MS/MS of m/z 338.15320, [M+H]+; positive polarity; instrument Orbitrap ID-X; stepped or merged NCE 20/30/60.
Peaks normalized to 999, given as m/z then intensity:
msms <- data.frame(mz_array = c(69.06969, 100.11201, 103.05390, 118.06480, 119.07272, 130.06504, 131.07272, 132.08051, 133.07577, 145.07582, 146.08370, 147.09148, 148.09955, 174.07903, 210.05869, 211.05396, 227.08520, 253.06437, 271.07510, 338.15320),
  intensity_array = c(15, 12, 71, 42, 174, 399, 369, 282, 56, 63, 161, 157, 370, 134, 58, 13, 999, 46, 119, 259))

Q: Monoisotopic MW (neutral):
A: 337.1460
Q: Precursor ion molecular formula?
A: C16H24N3O3S+
Q: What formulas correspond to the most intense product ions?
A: 227.08520 C10H15N2O2S+; 148.09955 C9H12N2+; 147.09148 C9H11N2+; 146.08370 C9H10N2+; 132.08051 C9H10N+; 131.07272 C9H9N+; 130.06504 C9H8N+; 119.07272 C8H9N+
Q: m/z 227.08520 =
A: C10H15N2O2S+
Q: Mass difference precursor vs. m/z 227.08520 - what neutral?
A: C6H9NO
Q: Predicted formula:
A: C16H23N3O3S
Q: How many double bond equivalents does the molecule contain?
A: 7
Q: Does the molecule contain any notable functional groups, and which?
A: aniline nitrogen, sulfonamide, urea, benzene ring
Q: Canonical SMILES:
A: CS(=O)(=O)Nc1cccc2c1CCN(C(=O)NCC1CCC1)C2
